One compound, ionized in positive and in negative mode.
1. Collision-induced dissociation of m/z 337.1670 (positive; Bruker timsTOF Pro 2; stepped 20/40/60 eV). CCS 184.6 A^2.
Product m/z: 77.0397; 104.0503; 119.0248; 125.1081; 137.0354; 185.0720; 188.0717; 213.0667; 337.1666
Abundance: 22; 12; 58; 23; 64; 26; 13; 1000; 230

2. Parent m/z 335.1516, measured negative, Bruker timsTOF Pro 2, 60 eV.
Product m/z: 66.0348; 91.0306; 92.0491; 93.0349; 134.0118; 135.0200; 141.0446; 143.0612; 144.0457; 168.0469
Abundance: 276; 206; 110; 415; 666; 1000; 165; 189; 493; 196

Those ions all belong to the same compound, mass 336.1597 from 337.1670 as [M+H]+, 336.1589 from 335.1516 as [M-H]-.
{"formula": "C19H20N4O2", "fragments": "from the [M+H]+ precursor, 213.0667 C12H9N2O2+; 137.0354 C6H5N2O2+; 119.0248 C6H3N2O+", "smiles": "N#CCC1CCN(C(=O)Nc2ccnc(Oc3ccccc3)c2)CC1"}
